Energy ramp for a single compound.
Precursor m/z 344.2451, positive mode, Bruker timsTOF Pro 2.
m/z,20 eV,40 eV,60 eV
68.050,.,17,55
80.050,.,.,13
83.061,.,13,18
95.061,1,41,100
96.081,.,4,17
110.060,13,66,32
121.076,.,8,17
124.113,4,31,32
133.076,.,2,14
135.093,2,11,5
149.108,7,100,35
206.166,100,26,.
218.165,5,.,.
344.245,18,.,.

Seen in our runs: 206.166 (C12H20N3+) tops the low-energy scan, 95.061 (C5H7N2+) tops the high-energy scan.
{"adduct": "[M+H]+", "fragments": "206.166 C12H20N3+; 149.108 C9H13N2+; 135.093 C8H11N2+; 133.076 C8H9N2+; 124.113 C8H14N+; 121.076 C7H9N2+; 110.060 C6H8NO+; 96.081 C6H10N+", "formula": "C19H29N5O", "smiles": "Cc1noc(C)c1CNCC1CCCN(C2CC2)C1c1ccnn1C"}
